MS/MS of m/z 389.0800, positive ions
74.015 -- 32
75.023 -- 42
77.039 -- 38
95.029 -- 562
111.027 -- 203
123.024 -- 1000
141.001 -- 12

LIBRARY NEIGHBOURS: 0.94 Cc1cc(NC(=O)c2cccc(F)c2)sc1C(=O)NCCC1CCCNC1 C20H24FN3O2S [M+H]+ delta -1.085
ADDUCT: [M+H]+
NEUTRAL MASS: 388.0715
FORMULA: C19H17FN2O2S2
FRAGMENTS: 123.024 C7H4FO+; 111.027 C6H7S+; 95.029 C6H4F+; 77.039 C6H5+; 75.023 C6H3+
GROUPS: amide, benzene ring, thiophene, aryl fluoride
NAME: 5-(3-fluorobenzamido)-3-methyl-N-[2-(thiophen-2-yl)ethyl]thiophene-2-carboxamide
SMILES: Cc1cc(NC(=O)c2cccc(F)c2)sc1C(=O)NCCc1cccs1
INSTRUMENT: Bruker timsTOF Pro 2
COLLISION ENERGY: 60 eV
CCS: 194.0
